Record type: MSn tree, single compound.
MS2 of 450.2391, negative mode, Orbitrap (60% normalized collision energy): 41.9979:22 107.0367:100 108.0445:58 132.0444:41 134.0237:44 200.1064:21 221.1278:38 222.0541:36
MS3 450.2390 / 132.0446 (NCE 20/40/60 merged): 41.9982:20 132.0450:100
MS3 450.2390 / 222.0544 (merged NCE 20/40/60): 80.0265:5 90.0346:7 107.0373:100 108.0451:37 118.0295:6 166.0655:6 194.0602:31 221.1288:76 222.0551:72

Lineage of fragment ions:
C26H32N3O4-, minus C18H26N2O3 gives C8H6NO-
{"adduct": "[M-H]-", "formula": "C26H33N3O4", "smiles": "C(C(=O)Nc1cccc(OCCN2CCOCC2)c1)(C(C)CC)N1Cc2ccccc2C1=O"}
